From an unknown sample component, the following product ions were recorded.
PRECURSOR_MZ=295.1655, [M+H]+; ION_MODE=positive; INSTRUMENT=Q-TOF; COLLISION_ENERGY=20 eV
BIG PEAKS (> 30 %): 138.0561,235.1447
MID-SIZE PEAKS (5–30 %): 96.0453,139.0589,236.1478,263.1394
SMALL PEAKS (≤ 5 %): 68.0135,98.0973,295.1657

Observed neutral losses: CH4O (methanol) to 263.1394. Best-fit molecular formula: C15H22N2O4. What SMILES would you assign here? CCc1noc(C)c1C(=O)NC1(C(=O)OC)CCCCC1.
